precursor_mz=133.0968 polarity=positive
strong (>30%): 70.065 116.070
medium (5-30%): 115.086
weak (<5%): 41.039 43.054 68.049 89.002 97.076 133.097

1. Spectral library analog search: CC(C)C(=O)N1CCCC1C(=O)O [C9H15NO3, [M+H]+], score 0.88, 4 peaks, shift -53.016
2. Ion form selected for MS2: [M+H]+
3. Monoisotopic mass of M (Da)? 132.0899
4. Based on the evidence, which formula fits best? C5H12N2O2
5. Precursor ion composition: C5H13N2O2+
6. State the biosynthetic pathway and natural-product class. Amino acids and Peptides; Small peptides; Aminoacids
7. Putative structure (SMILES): NCCCC(N)C(=O)O
8. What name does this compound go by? L-ornithine
9. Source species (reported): Caenorhabditis elegans, Homo sapiens, Saccharomyces cerevisiae, Pinus ponderosa, among others
10. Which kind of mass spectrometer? Orbitrap ID-X, MSn scans merged into one pseudo-MS2
11. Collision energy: stepped or merged NCE 15/20/40/60
